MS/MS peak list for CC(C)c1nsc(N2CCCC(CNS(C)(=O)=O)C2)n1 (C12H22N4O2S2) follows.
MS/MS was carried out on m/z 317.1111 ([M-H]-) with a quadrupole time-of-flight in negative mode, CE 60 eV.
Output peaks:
s (above 30% of base peak): [93.997 [CH4NO2S-]	109.078 [C6H9N2-]]
m (5-30%): [63.963 [O2S-]	64.971 [HO2S-]	78.973 [HNO2S-]	78.986 [CH3O2S-]	91.980 [CH2NO2S-]]
w (below 5%): [141.049 [C6H9N2S-]]
